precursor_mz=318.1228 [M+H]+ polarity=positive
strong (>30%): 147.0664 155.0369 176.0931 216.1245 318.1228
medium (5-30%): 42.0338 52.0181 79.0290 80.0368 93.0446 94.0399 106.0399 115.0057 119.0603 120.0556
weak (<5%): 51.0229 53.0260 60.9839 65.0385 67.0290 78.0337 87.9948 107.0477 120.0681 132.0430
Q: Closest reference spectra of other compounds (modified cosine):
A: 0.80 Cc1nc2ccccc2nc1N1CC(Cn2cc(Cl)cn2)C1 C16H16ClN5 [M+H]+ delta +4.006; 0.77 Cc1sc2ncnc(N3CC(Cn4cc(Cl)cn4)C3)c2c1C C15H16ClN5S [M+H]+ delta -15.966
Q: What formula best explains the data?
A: C14H16ClN7
Q: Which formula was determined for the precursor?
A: C14H17ClN7+
Q: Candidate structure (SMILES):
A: Cc1nc(N2CC(Cn3cc(Cl)cn3)C2)c2cnn(C)c2n1
Q: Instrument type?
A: Orbitrap ID-X, MSn scans merged into one pseudo-MS2
Q: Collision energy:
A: NCE 20/40/45/60 merged
